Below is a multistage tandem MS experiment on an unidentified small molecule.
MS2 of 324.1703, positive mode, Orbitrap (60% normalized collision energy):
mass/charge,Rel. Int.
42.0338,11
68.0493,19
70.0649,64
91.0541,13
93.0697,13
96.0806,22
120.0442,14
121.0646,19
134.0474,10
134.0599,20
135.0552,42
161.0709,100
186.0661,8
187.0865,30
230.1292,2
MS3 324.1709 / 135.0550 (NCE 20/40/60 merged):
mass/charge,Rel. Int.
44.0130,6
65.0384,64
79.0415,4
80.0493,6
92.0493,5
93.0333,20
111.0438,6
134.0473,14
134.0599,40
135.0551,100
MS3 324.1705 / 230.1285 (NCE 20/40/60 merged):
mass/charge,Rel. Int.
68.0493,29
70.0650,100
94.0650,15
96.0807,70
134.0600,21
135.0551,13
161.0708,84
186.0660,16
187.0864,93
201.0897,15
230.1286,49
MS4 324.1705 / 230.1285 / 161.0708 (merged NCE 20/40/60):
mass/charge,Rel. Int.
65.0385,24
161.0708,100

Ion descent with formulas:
C19H22N3O2+, minus C12H15NO gives C7H7N2O+
C19H22N3O2+, minus C6H6O gives C13H16N3O+, minus C4H7N gives C9H9N2O+
{"adduct": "[M+H]+", "formula": "C19H21N3O2", "smiles": "C(COc1ccccc1)N1CCN(c2nc3ccccc3o2)CC1"}
